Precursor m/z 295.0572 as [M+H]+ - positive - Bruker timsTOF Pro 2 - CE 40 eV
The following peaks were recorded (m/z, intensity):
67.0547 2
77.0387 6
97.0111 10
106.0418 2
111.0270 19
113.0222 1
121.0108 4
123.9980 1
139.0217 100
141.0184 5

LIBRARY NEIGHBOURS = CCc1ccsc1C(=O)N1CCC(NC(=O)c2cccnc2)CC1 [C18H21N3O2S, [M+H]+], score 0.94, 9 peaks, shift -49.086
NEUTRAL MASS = 294.0497
FORMULA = C13H14N2O2S2
RDBE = 8
GROUPS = amide; thiophene; thiazole
SMILES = c12nc(NC(=O)c3sccc3CC)sc1COCC2
